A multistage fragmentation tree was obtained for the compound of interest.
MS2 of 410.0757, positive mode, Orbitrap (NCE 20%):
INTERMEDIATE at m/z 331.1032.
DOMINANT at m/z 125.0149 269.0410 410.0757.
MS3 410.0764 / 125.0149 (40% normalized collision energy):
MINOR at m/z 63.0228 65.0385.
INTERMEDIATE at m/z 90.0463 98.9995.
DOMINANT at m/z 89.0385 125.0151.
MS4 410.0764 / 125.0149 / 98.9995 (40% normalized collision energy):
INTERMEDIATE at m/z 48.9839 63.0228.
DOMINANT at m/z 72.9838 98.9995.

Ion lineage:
C18H21ClN3O2S2+, minus C11H15N3O2S2 gives C7H6Cl+, minus C2H2 gives C5H4Cl+
Adduct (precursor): [M+H]+. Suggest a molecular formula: C18H20ClN3O2S2. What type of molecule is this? Benzenoids > Benzene and substituted derivatives > Halobenzenes. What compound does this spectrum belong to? N-[(4-CHLOROPHENYL)METHYL]-4-(3,4-DIMETHYL-1H-PYRAZOL-5-YL)-2,5-DIMETHYLTHIOPHENE-3-SULFONAMIDE. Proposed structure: c1cc(Cl)ccc1CNS(=O)(=O)c1c(C)sc(C)c1-c1n[nH]c(C)c1C.
